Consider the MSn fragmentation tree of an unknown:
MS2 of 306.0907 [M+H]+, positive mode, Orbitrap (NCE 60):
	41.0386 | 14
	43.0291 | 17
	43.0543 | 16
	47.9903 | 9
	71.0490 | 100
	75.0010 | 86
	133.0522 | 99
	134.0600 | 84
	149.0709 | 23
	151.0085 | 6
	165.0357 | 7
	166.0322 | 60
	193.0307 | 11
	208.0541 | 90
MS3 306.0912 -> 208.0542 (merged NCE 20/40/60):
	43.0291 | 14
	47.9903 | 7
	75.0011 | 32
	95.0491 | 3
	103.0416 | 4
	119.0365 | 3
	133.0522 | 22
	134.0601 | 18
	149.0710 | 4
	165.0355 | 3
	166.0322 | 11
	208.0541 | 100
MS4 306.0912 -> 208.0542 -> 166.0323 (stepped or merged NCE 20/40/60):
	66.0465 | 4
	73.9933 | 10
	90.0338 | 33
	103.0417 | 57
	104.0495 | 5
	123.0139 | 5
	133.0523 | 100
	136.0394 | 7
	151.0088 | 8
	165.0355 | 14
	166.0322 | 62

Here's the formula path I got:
C14H16N3O3S+ -(C5H6O2)-> C9H10N3OS+ -(CH2N2)-> C8H8NOS+
FORMULA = C14H15N3O3S
SMILES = COc1ccc(-c2nnc(NC(=O)C3CCCO3)s2)cc1
